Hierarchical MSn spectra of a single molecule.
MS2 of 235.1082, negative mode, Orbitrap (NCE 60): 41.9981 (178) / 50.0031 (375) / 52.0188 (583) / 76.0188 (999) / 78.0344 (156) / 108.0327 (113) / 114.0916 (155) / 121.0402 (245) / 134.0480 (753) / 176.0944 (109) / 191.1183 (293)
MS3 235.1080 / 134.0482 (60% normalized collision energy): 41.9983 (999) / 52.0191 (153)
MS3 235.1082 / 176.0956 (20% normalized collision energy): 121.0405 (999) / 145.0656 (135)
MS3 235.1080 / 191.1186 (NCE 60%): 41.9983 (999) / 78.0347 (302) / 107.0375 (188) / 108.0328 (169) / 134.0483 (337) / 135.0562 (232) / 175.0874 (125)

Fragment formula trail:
C12H15N2O3-, minus C5H9O2 gives C7H6N2O-
C12H15N2O3-, minus C2H3O2 gives C10H12N2O-
C12H15N2O3-, minus CO2 gives C11H15N2O-
How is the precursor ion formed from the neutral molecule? [M-H]-. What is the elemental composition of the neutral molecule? C12H16N2O3. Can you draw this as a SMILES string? C(C)(C)(C)CNC(=O)c1ccc(C(=O)O)cn1.
